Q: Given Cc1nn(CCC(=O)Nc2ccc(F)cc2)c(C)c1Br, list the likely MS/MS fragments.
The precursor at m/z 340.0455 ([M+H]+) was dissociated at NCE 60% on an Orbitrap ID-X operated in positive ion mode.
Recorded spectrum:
174.9863 : 100, 166.0660 : 41, 148.0554 : 19, 138.0711 : 5, 124.0553 : 27, 112.0554 : 37, 96.0679 : 13, 55.0176 : 72
